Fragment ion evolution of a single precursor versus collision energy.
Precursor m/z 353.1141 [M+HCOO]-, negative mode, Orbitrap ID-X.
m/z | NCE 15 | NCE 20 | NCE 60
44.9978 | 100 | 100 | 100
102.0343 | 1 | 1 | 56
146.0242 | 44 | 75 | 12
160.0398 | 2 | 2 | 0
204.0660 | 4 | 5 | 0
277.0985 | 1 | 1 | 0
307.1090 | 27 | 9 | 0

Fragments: 307.1090 C18H15N2O3-, 146.0242 C8H4NO2-, 102.0343 C7H4N-, 44.9978 CHO2-
Formula: C18H16N2O3
Smiles: N#Cc1cccc(C(=O)OCC(=O)NCCc2ccccc2)c1
